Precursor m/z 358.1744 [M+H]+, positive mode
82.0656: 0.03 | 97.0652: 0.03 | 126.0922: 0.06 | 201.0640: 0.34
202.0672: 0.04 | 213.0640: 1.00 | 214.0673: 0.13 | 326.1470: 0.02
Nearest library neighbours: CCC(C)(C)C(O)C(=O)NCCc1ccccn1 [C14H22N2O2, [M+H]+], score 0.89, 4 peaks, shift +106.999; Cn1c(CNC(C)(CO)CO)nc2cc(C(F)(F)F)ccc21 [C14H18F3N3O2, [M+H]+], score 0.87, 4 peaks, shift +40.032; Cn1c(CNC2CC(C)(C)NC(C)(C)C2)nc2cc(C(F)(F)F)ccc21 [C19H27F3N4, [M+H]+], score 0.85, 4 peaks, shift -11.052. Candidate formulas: C17H22F3N3O2 (+2.0 ppm), C13H29FN3O3PS (+5.6 ppm), C16H24FN3O5 (-8.1 ppm); 55 CHNOPSFCl formulas within 10 ppm. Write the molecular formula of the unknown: C17H22F3N3O2. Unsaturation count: 7. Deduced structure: COC1(CNCc2nc3cc(C(F)(F)F)ccc3n2C)CCOCC1. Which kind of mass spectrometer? Bruker timsTOF Pro 2. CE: 40 eV. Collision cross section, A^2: 181.7.
